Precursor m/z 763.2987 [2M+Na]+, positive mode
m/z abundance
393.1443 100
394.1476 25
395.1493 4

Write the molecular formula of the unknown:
C21H18N6O
Which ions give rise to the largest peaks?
393.1443 C21H18N6NaO+
MS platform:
Bruker timsTOF Pro 2
Energy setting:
40 eV
Collision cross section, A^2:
288.5
